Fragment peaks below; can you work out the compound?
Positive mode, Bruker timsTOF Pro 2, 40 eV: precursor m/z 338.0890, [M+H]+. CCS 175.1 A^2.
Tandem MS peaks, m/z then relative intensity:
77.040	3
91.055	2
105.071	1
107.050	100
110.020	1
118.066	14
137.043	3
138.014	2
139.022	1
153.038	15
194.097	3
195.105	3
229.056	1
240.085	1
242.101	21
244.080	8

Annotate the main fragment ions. 244.080 C14H14NOS+; 242.101 C15H16NS+; 153.038 C8H9OS+; 137.043 C8H9S+; 118.066 C8H8N+. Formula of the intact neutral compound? C16H19NO3S2. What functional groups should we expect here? aniline nitrogen, benzene ring. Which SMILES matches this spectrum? CN(Cc1ccc(S(C)=O)cc1)c1ccccc1S(C)(=O)=O.
